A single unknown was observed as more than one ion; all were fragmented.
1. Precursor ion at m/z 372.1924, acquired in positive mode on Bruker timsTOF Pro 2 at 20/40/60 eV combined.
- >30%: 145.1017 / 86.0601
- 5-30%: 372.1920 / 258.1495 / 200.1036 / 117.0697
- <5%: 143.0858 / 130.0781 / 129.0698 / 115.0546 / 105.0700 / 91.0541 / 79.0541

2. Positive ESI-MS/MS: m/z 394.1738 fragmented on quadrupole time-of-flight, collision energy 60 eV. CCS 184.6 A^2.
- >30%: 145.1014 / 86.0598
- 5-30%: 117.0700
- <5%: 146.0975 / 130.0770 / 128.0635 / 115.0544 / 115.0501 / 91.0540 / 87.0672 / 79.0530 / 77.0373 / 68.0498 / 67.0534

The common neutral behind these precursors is 371.1851 from 372.1924 as [M+H]+, 371.1846 from 394.1738 as [M+Na]+.
{"formula": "C20H25N3O4", "fragments": "from the [M+H]+ precursor, 258.1495 C16H20NO2+; 200.1036 C8H14N3O3+; 145.1017 C11H13+; 117.0697 C9H9+; 86.0601 C4H8NO+", "smiles": "COCc1nc(C2COCCN2C(=O)Cc2ccc3c(c2)CCCC3)no1"}
